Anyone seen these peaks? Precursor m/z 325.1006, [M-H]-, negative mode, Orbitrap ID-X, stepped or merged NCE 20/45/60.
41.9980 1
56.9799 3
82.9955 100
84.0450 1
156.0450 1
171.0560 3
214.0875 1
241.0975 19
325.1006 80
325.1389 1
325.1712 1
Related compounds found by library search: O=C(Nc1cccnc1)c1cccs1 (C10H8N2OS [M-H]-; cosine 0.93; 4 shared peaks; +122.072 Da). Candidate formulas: C10H19F5N2O2S (-2.6 ppm), C18H18N2O2S (-3.1 ppm), C9H17F2N6O3P (+3.4 ppm), C18H15FN2O3 (+3.7 ppm); 34 CHNOPSFCl formulas within 5 ppm. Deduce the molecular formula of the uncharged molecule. C18H18N2O2S. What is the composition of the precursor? C18H17N2O2S-. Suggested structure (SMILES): O=C(Nc1ccc2c(c1)CN(C(=O)C1CC1)CC2)c1cccs1.
